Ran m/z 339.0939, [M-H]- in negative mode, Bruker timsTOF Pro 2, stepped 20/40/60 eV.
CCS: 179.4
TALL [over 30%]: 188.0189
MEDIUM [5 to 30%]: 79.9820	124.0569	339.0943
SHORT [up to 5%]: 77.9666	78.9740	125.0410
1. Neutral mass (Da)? 340.1005
2. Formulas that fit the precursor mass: C16H18ClF5 (-1.6 ppm), C14H17FN4O3S (+1.9 ppm), C12H19F3N4S2 (+2.5 ppm); 91 CHNOPSFCl formulas within 10 ppm
3. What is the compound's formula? C14H17FN4O3S
4. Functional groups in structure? sulfonamide; benzene ring; aryl fluoride
5. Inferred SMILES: Cc1ccc(F)cc1S(=O)(=O)NCc1nnc(C2CCOC2)[nH]1
6. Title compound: 5-fluoro-2-methyl-N-{[5-(oxolan-3-yl)-4H-1,2,4-triazol-3-yl]methyl}benzene-1-sulfonamide
